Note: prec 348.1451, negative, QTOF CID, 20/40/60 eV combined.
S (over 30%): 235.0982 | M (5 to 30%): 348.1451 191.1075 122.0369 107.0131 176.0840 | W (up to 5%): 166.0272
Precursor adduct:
[M-H]-
Formula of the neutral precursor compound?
C18H23NO6
Annotated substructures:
carboxylic acid; amide; methoxy; benzene ring; morpholine
Compound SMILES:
COc1cc(C(=O)N2CCOCC2C(=O)O)ccc1OC1CCCC1
